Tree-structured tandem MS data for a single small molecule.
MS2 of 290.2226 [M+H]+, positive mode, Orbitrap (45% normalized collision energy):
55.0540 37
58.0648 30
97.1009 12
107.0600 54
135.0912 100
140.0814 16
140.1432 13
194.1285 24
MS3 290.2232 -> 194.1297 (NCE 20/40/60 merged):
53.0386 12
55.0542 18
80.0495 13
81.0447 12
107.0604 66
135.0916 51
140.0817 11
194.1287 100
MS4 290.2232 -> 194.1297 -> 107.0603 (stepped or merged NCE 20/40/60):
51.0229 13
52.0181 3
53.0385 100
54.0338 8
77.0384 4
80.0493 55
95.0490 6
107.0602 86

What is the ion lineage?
C17H28N3O+ -(C7H12)-> C10H16N3O+ -(C4H9NO)-> C6H7N2+
{"formula": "C17H27N3O", "smiles": "CN(CC1CCCCC1)C(=O)Cn1cc(C2CCC2)cn1"}
